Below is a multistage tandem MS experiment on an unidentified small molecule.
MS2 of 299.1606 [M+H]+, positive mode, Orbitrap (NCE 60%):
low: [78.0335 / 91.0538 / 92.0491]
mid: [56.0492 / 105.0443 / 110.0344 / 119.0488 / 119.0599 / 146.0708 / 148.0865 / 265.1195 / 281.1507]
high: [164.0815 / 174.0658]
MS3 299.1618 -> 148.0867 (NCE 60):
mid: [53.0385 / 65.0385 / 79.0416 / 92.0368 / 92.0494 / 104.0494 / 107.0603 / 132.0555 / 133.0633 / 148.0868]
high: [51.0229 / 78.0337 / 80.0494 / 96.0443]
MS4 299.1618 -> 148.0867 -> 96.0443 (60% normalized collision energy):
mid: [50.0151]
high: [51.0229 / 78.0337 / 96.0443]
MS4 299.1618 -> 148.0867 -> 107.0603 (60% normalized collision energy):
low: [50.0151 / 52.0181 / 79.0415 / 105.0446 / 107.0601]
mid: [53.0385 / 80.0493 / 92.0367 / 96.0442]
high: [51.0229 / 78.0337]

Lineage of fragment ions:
C15H19N6O+ -(C7H9N3O)-> C8H10N3+ -(C2H3N)-> C6H7N2+
FORMULA: C15H18N6O
SMILES: Cc1nn(C)c2ncc(C(=O)Nc3cc(C(C)C)[nH]n3)cc12
